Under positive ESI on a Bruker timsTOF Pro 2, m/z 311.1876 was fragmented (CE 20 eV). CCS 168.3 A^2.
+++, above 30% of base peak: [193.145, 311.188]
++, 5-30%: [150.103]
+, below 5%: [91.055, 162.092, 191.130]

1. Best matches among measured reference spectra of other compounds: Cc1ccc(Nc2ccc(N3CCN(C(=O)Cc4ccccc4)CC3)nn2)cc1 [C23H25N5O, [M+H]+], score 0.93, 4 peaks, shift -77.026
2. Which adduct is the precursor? [M+H]+
3. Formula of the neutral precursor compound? C18H22N4O
4. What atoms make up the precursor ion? C18H23N4O+
5. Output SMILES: N1=NC1(CCC#C)CCC(=O)NC(c1ccccn1)C1CCC1
